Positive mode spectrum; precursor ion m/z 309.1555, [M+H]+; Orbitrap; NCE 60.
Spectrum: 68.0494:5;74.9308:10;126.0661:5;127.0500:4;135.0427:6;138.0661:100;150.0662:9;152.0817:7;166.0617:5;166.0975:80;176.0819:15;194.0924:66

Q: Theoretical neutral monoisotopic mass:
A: 308.1485
Q: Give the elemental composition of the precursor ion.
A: C14H21N4O4+
Q: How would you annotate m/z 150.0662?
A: C7H8N3O+
Q: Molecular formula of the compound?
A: C14H20N4O4
Q: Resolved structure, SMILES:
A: COc1cnc(N2CCOC(C(=O)N3CCOCC3)C2)nc1
